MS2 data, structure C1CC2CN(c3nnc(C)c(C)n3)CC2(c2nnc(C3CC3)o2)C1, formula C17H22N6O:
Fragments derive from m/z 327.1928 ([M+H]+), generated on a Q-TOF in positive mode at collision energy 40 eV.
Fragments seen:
strong (>30%): 327.1938 [C17H23N6O+] 217.1455 [C12H17N4+] 137.0829 [C6H9N4+] 125.0828 [C5H9N4+]
medium (5-30%): 260.1515 151.0989 [C7H11N4+] 191.1189 [C11H15N2O+] 110.0720 [C5H8N3+] 244.1563 93.0707 [C7H9+] 200.1191 [C12H14N3+] 135.0925 [C8H11N2+]
